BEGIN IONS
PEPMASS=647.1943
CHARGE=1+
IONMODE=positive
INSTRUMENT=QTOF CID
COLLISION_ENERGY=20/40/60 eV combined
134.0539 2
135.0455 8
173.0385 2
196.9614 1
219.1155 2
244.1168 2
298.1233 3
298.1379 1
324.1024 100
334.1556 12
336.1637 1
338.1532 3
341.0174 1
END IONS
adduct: [2M+H]+
neutral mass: 323.0940
formula: C14H17N3O4S
smiles: CCn1cc(S(=O)(=O)NCc2ccc(C(=O)O)cc2)nc1C
